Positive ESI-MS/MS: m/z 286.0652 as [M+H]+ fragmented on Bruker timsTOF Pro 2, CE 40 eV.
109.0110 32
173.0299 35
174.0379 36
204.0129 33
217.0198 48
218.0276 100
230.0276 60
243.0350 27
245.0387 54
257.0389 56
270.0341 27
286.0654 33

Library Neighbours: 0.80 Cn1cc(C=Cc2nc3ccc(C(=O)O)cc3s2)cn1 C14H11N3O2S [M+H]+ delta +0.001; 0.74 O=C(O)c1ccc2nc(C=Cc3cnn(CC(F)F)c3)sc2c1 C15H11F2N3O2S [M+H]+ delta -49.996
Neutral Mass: 285.0572
Candidate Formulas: C11H12FN3O3S (-1.5 ppm), C14H11N3O2S (+2.5 ppm), C8H13F2N3O4S (-5.5 ppm), C8H14Cl2FN5O (+6.9 ppm), C8H11ClF3N5O (-8.8 ppm); 39 CHNOPSFCl formulas within 10 ppm
Formula: C14H11N3O2S
Fragments: 270.0341 C13H8N3O2S+, 204.0129 C10H6NO2S+
Smiles: c1(C(=O)O)ccc2nc(C=Cc3ccnn3C)sc2c1
